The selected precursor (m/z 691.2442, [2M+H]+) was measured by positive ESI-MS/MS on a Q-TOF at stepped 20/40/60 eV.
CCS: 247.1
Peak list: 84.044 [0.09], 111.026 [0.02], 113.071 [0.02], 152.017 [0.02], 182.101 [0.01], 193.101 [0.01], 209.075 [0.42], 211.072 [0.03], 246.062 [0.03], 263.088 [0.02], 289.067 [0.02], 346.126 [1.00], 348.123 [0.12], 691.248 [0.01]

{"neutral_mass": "345.1181", "formula": "C14H23N3O3S2", "smiles": "O=S(=O)(c1ccc(CCNC(=O)N2CCC2)s1)N(CC)CC"}
